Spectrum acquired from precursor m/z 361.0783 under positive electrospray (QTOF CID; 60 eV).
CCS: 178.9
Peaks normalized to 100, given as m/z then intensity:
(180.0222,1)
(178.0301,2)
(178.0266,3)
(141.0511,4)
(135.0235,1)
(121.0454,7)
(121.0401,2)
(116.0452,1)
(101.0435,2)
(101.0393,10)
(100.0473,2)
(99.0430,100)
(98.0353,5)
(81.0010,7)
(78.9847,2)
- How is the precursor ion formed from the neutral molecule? [M+H]+
- State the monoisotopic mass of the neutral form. 360.0704
- Give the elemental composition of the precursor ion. C13H15F2N4O4S+
- Formula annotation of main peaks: 141.0511 C8H7F2+, 98.0353 C3H4N3O+, 81.0010 CH5O2S+
- Peak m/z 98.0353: C3H4N3O+
- Neutral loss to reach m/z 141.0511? C5H8N4O4S
- Proposed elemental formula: C13H14F2N4O4S
- Total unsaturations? 8
- Key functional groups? urea; benzene ring; aryl fluoride
- Proposed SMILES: O=S(C)(=O)Cc1noc(NC(=O)NCCc2cc(F)ccc2F)n1
- Compound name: 1-[2-(2,5-difluorophenyl)ethyl]-3-[3-(methanesulfonylmethyl)-1,2,4-oxadiazol-5-yl]urea
